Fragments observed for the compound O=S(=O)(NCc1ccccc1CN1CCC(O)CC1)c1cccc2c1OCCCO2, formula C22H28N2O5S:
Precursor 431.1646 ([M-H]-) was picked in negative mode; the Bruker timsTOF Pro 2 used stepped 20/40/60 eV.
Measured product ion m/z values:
- MAJOR (over 30%): 228.0340 431.1647
- MODERATE (5 to 30%): 172.0072 186.9945
- MINOR (up to 5%): 123.0318 149.0604 171.9835 213.0227 215.0379
CCS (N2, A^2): 200.0
